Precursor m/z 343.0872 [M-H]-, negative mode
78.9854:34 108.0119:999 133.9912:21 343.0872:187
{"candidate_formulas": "C14H10F2N8O (-0.3 ppm), C16H16N4O3S (+0.5 ppm), C13H17FN4O4S (-2.8 ppm), C11H20O12 (-2.9 ppm), C17H9FN8 (+3.1 ppm); 46 CHNOPSFCl formulas within 5 ppm", "formula": "C16H16N4O3S", "rdbe": "11", "groups": "amide, sulfonamide, benzene ring, pyrazole", "smiles": "CNS(=O)(=O)CC(=O)Nc1ccc(-n2ncc3ccccc32)cc1", "instrument": "Orbitrap ID-X", "collision_energy": "NCE 20%"}
